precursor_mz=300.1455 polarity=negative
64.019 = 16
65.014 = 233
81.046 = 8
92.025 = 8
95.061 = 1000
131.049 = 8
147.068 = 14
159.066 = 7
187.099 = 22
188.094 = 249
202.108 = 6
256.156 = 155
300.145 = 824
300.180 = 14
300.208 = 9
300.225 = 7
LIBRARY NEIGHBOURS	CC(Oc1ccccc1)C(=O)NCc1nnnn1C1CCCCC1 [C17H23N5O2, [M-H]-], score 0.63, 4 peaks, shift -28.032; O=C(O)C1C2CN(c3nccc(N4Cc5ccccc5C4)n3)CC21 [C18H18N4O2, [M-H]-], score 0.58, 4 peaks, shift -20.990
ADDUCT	[M-H]-
CANDIDATE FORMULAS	C10H20ClN9 (-0.8 ppm), C12H25F2NO3S (+1.5 ppm), C15H19N5O2 (-3.6 ppm); 13 CHNOPSFCl formulas within 5 ppm
FORMULA	C15H19N5O2
FRAGMENTS	256.156 C14H18N5-, 188.094 C9H10N5-, 95.061 C5H7N2-
SMILES	Cc1cc(C)n(-c2ccc(N3CCCC(C(=O)O)C3)nn2)n1
INSTRUMENT	Orbitrap ID-X, MSn scans merged into one pseudo-MS2
COLLISION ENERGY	merged NCE 20/40/45/60
